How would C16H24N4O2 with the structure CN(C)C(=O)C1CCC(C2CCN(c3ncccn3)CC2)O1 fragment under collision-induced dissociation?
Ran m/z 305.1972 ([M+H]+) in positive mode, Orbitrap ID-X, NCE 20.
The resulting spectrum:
strong (>30%): 305.198 [C16H25N4O2+]
medium (5-30%): 108.056 [C5H6N3+] 180.139 [C11H18NO+] 198.149 [C11H20NO2+]
weak (<5%): 232.145 [C13H18N3O+]
